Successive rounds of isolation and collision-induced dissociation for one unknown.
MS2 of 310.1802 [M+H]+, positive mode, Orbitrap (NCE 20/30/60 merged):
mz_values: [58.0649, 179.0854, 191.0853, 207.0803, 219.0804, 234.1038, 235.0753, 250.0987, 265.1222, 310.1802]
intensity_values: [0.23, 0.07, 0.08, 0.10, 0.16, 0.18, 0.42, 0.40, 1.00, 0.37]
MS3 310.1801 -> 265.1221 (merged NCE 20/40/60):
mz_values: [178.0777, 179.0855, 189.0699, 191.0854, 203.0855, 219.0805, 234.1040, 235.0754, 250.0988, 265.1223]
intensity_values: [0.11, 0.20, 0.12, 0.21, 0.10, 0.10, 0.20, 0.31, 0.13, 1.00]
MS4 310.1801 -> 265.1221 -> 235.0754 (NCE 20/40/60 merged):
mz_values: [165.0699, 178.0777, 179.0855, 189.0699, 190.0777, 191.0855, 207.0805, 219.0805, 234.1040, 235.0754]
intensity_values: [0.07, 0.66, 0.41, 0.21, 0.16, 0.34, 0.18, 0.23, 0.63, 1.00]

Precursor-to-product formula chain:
C20H24NO2+ -(C2H7N)-> C18H17O2+ -(C2H6)-> C16H11O2+
{"formula": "C20H23NO2", "class": "Alkaloids and derivatives > 6,6a-secoaporphines", "smiles": "COc1cc(CCN(C)C)c2ccc3ccccc3c2c1OC", "name": "Atherosperminine", "main_family": "Annonaceae"}
